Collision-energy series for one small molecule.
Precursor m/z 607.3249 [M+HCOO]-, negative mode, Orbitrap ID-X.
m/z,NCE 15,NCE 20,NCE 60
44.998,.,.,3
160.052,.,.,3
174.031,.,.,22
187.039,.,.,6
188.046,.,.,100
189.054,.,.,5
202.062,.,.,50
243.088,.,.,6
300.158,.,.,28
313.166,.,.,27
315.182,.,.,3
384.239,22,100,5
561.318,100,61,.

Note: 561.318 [C31H41N6O4-] is the top peak at low CE, replaced by 188.046 [C9H6N3O2-] once the energy is high.
1. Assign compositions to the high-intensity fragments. 561.318 C31H41N6O4-; 202.062 C10H8N3O2-; 188.046 C9H6N3O2-
2. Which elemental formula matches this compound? C31H42N6O4
3. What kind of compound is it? Piperazines
4. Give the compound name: Tandutinib
5. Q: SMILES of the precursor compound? COc1cc2c(N3CCN(C(=O)Nc4ccc(OC(C)C)cc4)CC3)ncnc2cc1OCCCN1CCCCC1
